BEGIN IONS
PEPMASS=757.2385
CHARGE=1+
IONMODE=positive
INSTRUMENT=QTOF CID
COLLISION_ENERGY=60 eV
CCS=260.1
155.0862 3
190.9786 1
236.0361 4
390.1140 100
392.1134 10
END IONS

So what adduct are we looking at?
[2M+Na]+
Mass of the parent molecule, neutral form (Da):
367.1242
Neutral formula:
C21H21NO3S
Annotate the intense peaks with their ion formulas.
390.1140 C21H21NNaO3S+, 236.0361 C9H11NNaO3S+
SMILES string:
CCS(=O)(=O)c1ccccc1C(=O)NC(C)c1ccc2ccccc2c1
